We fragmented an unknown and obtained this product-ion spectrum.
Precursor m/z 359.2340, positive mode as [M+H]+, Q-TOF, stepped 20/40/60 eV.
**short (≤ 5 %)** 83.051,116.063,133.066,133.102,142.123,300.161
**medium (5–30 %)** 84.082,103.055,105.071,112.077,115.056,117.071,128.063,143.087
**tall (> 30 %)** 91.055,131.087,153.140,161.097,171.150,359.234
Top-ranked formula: C21H30N2O3. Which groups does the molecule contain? amide, benzene ring, piperidine. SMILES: CCCNC(=O)C1CCCN(C(=O)C2(c3ccccc3)CCOCC2)C1.
